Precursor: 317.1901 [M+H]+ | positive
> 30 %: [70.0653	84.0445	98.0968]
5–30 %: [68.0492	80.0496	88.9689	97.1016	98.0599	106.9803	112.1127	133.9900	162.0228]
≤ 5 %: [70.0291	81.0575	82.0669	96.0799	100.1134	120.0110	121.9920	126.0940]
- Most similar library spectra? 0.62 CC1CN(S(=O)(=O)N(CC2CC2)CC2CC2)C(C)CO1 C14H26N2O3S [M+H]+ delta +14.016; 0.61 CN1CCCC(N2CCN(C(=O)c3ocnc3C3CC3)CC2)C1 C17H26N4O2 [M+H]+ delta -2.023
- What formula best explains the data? C15H28N2O3S
- Exercise: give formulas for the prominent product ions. 112.1127 C7H14N+, 98.0968 C6H12N+, 98.0599 C5H8NO+, 84.0445 C4H6NO+, 70.0653 C4H8N+
- Connectivity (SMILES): CC1CCC(NS(=O)(=O)CC(=O)N(C(C)C)C2CC2)CC1
- Proposed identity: N-cyclopropyl-2-[(4-methylcyclohexyl)sulfamoyl]-N-(propan-2-yl)acetamide
- MS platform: Bruker timsTOF Pro 2
- Which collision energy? 60 eV
- CCS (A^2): 177.7
